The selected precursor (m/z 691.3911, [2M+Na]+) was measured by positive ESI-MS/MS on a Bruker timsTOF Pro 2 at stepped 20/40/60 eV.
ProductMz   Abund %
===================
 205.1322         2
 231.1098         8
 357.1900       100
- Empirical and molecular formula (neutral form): C17H26N4O3
- Annotate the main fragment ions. 357.1900 C17H26N4NaO3+
- Output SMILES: CCc1onc(C)c1NC(=O)NC1(C(=O)NCC2CC2)CCCC1
